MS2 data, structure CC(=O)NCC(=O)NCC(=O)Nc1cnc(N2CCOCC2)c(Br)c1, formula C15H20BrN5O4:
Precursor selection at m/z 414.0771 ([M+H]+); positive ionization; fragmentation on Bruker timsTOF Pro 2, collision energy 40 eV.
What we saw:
(315.0458, 64) (C11H16BrN4O2+),
(271.0203, 15) (C9H12BrN4O+),
(270.0255, 12),
(258.0238, 100) (C9H13BrN3O+),
(225.9977, 20) (C8H9BrN3+),
(219.1009, 7),
(213.9978, 28) (C7H9BrN3+),
(100.0397, 84) (C4H6NO2+),
(87.0556, 12) (C3H7N2O+),
(72.0450, 10) (C3H6NO+)
